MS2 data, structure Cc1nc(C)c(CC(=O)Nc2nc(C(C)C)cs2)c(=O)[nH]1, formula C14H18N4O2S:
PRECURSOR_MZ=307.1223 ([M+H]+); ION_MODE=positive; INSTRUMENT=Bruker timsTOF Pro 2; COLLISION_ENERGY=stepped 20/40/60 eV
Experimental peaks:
above 30% of base peak: 143.0643, 137.0715
5-30%: 165.0664, 128.0404, 307.1229, 127.0329, 96.0446, 145.0607
below 5%: 121.0652, 101.0168, 80.0493
Ion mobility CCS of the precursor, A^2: 172.3
